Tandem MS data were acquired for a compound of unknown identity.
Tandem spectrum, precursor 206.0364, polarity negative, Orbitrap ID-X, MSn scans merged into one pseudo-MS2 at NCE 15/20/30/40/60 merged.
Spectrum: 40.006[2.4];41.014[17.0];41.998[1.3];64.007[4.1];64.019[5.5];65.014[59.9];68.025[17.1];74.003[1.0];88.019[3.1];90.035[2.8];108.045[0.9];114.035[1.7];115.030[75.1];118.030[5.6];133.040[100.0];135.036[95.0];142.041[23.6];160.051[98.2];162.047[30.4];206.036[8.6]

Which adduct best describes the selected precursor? [M-H]-. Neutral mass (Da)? 207.0444. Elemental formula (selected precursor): C9H5FN3O2-. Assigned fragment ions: 162.047 C8H5FN3-, 142.041 C8H4N3-, 68.025 C2H2N3-. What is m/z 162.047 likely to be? C8H5FN3-. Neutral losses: CO2 (carbon dioxide) to 162.047. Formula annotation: C9H6FN3O2. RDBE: 8. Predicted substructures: carboxylic acid, benzene ring, aryl fluoride. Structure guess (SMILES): O=C(O)c1ccc(-n2cncn2)c(F)c1.
